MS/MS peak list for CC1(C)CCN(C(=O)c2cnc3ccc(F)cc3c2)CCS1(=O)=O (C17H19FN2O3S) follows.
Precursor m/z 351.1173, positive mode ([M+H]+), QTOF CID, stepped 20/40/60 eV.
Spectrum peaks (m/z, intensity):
peak_mz, Int.
351.119, 100
176.052, 19
174.036, 14
146.041, 12
174.072, 10
148.057, 8
188.052, 8
231.094, 8
203.099, 8
147.049, 6
161.065, 6
217.078, 5
192.047, 3
160.057, 3
285.140, 3
203.062, 3
271.125, 2
